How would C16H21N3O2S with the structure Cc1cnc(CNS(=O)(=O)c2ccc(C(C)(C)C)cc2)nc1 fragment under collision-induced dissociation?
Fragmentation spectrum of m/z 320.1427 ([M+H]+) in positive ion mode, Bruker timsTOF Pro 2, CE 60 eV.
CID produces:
#1 91.055 ... 100%
#2 105.070 ... 77%
#3 117.070 ... 35% C9H9+
#4 77.040 ... 31% C6H5+
#5 95.061 ... 27% C5H7N2+
#6 79.055 ... 24% C6H7+
#7 115.055 ... 23% C9H7+
#8 103.055 ... 20%
#9 122.072 ... 20% C6H8N3+
#10 118.078 ... 17% C9H10+
#11 131.086 ... 8% C10H11+
#12 107.061 ... 8% C6H7N2+
